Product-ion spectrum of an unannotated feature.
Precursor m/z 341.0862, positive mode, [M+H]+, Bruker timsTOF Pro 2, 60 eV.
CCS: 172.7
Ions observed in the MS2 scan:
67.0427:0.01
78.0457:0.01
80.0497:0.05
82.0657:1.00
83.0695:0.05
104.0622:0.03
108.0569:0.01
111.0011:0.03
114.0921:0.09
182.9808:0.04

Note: [M+H]+ assumed; M = 341.0862 - 1.0073 = 340.0789 Da.
The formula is C15H21BrN2O2 (+0.8 ppm, RDBE 6).
Assigned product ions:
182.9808 C8H8Br+, loss of C7H14N2O2
114.0921 C6H12NO+, loss of C9H10BrNO
104.0622 C8H8+, loss of C7H14BrN2O2
82.0657 C5H8N+, loss of C10H14BrNO2
80.0497 C5H6N+, loss of C10H16BrNO2
Give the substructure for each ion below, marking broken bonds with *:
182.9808 *Cc1cc(Br)ccc1C
114.0921 *C1CC(OC)CN1C
104.0622 *Cc1cc(*)ccc1C
82.0657 *C1CC(*)N(C)C1
Conclusion: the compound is COC1CC(C(=O)NCc2cc(Br)ccc2C)N(C)C1, formula C15H21BrN2O2.
